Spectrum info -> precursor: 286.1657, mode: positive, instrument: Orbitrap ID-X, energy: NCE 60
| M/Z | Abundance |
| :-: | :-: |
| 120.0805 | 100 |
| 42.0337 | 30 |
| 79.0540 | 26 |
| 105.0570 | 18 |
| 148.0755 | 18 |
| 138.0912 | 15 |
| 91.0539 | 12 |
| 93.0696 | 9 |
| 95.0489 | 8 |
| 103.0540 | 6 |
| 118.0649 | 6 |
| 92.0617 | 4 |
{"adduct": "[M+H]+", "formula": "C15H19N5O", "rdbe": "9", "groups": "amide; aniline nitrogen; benzene ring", "smiles": "Cc1nnc(NC(=O)c2cccc(N(C)C)c2)n1C1CC1"}
